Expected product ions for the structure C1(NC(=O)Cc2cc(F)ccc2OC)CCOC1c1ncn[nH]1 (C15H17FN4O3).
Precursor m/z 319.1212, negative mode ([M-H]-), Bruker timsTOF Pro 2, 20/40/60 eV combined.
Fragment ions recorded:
# dominant (>30%)
153.0782
# intermediate (5-30%)
98.0359, 319.1211
# minor (<5%)
123.0679, 124.0331
CCS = 175.9
